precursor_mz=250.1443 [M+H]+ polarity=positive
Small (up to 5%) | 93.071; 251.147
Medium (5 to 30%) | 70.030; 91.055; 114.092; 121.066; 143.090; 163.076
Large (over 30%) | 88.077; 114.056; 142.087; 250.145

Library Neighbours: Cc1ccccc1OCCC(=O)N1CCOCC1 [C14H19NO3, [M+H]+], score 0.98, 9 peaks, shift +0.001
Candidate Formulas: C7H19N7OS (-0.6 ppm), C14H19NO3 (+2.1 ppm), C9H20ClN5O (+5.6 ppm), C12H16FN5 (-7.8 ppm); 8 CHNOPSFCl formulas within 10 ppm
Formula: C14H19NO3
Precursor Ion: C14H20NO3+
Fragments: 163.076 C10H11O2+, 142.087 C7H12NO2+, 114.056 C5H8NO2+, 91.055 C7H7+, 88.077 C4H10NO+
Smiles: O(CCC(=O)N1CCOCC1)c1ccc(C)cc1
Instrument: Bruker timsTOF Pro 2
Collision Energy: 20/40/60 eV combined
Ccs: 160.5
